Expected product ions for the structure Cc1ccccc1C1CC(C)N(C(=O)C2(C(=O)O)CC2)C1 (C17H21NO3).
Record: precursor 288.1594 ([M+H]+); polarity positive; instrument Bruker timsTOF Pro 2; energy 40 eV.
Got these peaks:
tall [>30%]: 95.013, 97.029, 105.071, 113.024, 117.071, 131.086, 144.094, 159.118
medium [5-30%]: 129.071, 134.097, 157.102, 174.128
